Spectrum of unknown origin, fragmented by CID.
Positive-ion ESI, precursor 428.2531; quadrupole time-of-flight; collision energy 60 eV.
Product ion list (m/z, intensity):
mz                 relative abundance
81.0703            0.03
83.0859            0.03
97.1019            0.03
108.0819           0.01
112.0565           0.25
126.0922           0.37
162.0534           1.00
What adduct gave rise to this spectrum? [M+H]+
Formula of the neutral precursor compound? C22H32F3N3O2
Enter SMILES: Cn1ccc(C(NC(=O)C2CCC(NC(=O)CC3CCCCC3)CC2)C(F)(F)F)c1
